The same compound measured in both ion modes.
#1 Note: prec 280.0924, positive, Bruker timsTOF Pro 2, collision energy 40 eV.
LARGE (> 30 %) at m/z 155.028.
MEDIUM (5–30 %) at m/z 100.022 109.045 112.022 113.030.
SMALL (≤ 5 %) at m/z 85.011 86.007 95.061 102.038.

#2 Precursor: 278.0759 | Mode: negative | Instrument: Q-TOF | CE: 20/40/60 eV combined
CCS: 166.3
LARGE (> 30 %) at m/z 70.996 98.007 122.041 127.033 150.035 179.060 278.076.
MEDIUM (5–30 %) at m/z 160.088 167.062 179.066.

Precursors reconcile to 279.0851 from 280.0924 as [M+H]+; 279.0832 from 278.0759 as [M-H]-.
1. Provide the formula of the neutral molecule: C13H14FN3OS
2. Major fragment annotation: from the [M+H]+ precursor, 155.028 C6H7N2OS+, 113.030 C5H7NS+, 109.045 C7H6F+
3. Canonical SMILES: Cc1ncsc1CNC(=O)NCc1ccc(F)cc1
